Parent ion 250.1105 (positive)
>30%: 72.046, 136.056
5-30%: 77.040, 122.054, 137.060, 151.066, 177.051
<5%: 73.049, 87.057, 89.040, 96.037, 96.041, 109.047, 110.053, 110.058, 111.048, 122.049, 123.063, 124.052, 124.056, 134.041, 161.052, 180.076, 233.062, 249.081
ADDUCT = [M+H]+
FORMULA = C11H12FN5O
SMILES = Cc1cc(-c2nnn(CCC(N)=O)n2)ccc1F
INSTRUMENT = Bruker timsTOF Pro 2
COLLISION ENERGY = 40 eV
